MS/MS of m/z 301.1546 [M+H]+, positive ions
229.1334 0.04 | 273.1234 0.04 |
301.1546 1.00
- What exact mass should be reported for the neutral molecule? 300.1474
- Candidate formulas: C17H20N2O3 (-0.2 ppm), C10H20N8OS (-2.5 ppm), C14H21FN2O4 (-4.0 ppm); 16 CHNOPSFCl formulas within 5 ppm
- Give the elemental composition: C17H20N2O3
- What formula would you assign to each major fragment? 273.1234 C15H17N2O3+, 229.1334 C14H17N2O+
- Functional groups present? ester, benzene ring, pyridine, morpholine
- Proposed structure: c1cc(C)cc2c(N3CCOCC3)c(C(=O)OCC)cnc12
- Instrument: Orbitrap ID-X
- Which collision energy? 20% (normalized)
